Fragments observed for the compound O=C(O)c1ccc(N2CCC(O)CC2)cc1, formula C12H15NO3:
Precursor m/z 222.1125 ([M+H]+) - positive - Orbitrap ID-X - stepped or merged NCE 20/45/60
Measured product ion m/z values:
# Major
150.0549 222.1125
# Moderate
55.0541 65.0384 79.0541 95.0489 106.0650 148.0393 176.0707 204.1019
# Minor
118.0650 164.0708
